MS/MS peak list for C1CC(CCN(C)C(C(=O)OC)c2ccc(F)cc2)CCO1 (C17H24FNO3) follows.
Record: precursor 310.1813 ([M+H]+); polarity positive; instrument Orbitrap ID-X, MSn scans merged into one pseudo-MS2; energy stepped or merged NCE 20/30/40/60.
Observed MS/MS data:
Mz = [139.0552,167.0504,310.1813,109.0446,113.0960,123.0239,142.1226,111.0602]
abundance = [100,51,36,33,29,7,6,5]
annotation = ["C8H8FO+","C9H8FO2+","C17H25FNO3+","C7H6F+","C7H13O+","C7H4FO+","C8H16NO+","C7H8F+"]
